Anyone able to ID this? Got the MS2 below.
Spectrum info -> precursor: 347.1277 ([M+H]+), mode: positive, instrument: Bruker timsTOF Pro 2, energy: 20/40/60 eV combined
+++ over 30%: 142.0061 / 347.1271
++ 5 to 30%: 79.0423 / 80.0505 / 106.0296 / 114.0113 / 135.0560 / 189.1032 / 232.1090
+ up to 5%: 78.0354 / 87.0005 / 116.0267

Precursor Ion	C17H20ClN4O2+
Fragments	142.0061 C6H5ClNO+; 135.0560 C7H7N2O+; 114.0113 C5H5ClN+; 106.0296 C6H4NO+; 80.0505 C5H6N+; 79.0423 C5H5N+; 78.0354 C5H4N+
Formula	C17H19ClN4O2
Rdbe	10
Groups	amide; pyridine; piperidine; aryl chloride
Smiles	Cn1cc(Cl)cc1C(=O)NC1CCN(C(=O)c2ccncc2)CC1
